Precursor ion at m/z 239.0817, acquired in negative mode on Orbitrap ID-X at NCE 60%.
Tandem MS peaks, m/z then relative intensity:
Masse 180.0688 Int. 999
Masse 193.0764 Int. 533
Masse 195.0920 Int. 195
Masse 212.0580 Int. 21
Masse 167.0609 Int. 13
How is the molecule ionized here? [M-H]-. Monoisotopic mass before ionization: 240.0899. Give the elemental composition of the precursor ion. C14H11N2O2-. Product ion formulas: 195.0920 C13H11N2-, 193.0764 C13H9N2-, 180.0688 C12H8N2-. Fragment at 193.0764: C13H9N2-. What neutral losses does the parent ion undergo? CO2 (carbon dioxide) to 195.0920, CH2O2 (formic acid (or H2O + CO)) to 193.0764. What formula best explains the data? C14H12N2O2. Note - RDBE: 10. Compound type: Alkaloids and derivatives > Harmala alkaloids. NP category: Alkaloids / Tryptophan alkaloids. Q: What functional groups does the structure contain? carboxylic acid; benzene ring; pyridine; indole. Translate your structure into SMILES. O=C(O)CCc1nccc2c1[nH]c1ccccc12. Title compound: 3-(9H-pyrido(3,4-b)indol-1-yl)propanoic acid.
